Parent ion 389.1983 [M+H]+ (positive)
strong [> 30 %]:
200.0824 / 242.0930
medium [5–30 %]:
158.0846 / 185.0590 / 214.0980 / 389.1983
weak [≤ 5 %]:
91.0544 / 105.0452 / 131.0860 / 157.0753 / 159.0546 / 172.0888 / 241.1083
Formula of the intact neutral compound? C23H24N4O2. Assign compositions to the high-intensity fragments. 242.0930 C13H12N3O2+, 214.0980 C12H12N3O+, 200.0824 C11H10N3O+, 131.0860 C10H11+. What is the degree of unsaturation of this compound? 14. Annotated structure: Cc1nc(-c2cccnc2)[nH]c(=O)c1CCC(=O)NC1(C)Cc2ccccc2C1. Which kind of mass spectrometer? Bruker timsTOF Pro 2. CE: stepped 20/40/60 eV. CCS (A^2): 207.2.
